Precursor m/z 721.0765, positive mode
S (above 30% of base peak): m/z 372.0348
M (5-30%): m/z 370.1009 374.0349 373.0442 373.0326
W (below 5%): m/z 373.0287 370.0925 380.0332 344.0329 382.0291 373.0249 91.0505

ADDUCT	[2M+Na]+
FORMULA	C16H15NO4S2
SMILES	O=C(O)Cc1ccc(S(=O)(=O)N2CC3(CC3)c3ccccc32)s1
INSTRUMENT	Bruker timsTOF Pro 2
COLLISION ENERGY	20/40/60 eV combined
CCS	250.9
